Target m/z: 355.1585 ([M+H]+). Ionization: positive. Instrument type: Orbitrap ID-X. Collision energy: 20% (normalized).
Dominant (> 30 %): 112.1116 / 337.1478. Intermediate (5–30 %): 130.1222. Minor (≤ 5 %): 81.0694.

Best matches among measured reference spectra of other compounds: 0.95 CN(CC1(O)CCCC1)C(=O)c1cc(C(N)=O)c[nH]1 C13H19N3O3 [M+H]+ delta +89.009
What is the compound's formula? C18H24ClFN2O2
What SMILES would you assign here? CN(CC1(O)CCCC1)C(=O)NC1CC(c2ccc(F)c(Cl)c2)C1
